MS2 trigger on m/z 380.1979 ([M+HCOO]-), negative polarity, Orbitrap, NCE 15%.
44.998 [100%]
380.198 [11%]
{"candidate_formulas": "C21H25N3O (-0.2 ppm), C13H26F5N3O (+0.3 ppm), C11H23F2N9O (+1.0 ppm), C13H29N5O3S (+1.7 ppm), C18H26FN3O2 (-3.6 ppm); 9 CHNOPSFCl formulas within 5 ppm", "formula": "C18H26FN3O2", "smiles": "CCC(CC)NC(=O)NCC1CC(=O)N(Cc2ccc(F)cc2)C1"}
